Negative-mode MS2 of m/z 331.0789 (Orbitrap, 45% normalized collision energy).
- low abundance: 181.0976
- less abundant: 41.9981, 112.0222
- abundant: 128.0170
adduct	[M-H]-
candidate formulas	C13H20N2O4S2 (-0.8 ppm), C9H17FN2O10 (-1.6 ppm), C13H23ClF2OS2 (+4.5 ppm); 41 CHNOPSFCl formulas within 5 ppm
formula	C13H20N2O4S2
fragments	128.0170 C5H6NOS-; 112.0222 C5H6NS-; 41.9981 CNO-
rdbe	5
smiles	Cc1nc(S(=O)(=O)NC(=O)CCC2CCOCC2)sc1C
